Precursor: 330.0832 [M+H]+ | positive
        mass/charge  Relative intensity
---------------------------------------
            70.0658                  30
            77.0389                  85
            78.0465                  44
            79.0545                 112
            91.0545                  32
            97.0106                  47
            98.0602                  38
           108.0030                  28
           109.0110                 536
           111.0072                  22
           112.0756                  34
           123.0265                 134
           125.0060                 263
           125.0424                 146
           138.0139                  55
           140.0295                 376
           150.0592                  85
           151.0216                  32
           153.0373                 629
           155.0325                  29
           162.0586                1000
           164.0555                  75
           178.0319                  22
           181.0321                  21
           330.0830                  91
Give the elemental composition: C14H19NO4S2. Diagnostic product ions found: 77.0389 = phenyl. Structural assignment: CSc1ccc(OCC(=O)N(C)C2CCS(=O)(=O)C2)cc1. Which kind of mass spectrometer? Bruker timsTOF Pro 2. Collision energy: 20/40/60 eV combined. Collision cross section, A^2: 181.5.
